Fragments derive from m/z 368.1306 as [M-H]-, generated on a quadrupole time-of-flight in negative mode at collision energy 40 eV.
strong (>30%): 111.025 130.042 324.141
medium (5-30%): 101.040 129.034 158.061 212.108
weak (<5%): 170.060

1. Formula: C21H20FNO4
2. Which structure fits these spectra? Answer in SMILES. O=C(O)c1cc2cc(CN3CCC(Oc4ccc(F)cc4)CC3)ccc2o1
3. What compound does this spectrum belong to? 5-{[4-(4-fluorophenoxy)piperidin-1-yl]methyl}-1-benzofuran-2-carboxylic acid
